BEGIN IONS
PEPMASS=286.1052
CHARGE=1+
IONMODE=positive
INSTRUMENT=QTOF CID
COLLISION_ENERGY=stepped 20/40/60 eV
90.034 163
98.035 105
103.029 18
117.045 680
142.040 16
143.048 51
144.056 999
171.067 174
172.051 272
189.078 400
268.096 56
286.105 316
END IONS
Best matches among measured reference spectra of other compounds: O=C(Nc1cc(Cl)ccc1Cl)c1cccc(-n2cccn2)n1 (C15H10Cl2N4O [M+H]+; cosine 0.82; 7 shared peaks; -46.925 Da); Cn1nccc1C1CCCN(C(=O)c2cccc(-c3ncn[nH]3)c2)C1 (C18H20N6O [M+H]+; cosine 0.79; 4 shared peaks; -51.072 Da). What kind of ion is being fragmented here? [M+H]+. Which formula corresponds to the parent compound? C12H11N7O2. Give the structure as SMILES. O=C(NCc1n[nH]c(=O)[nH]1)c1cccc(-n2cccn2)n1.
